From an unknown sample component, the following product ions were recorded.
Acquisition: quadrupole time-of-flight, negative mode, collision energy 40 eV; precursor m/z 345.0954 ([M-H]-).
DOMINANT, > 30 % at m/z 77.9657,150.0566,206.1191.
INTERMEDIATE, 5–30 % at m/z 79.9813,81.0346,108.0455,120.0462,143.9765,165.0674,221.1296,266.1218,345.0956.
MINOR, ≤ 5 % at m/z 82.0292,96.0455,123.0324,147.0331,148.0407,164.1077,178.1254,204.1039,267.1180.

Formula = C14H22N2O4S2
Smiles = CCC1(CC)CN(C(=O)c2cc(S(N)(=O)=O)oc2C)CCS1
